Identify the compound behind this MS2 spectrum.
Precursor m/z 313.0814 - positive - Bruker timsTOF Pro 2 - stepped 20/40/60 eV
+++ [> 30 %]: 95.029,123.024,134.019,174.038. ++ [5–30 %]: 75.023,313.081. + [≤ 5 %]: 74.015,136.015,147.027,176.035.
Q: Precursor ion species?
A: [M+H]+
Q: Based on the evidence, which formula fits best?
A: C17H13FN2OS
Q: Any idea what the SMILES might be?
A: c1cc(C(=O)NCc2nc(-c3ccccc3)cs2)ccc1F
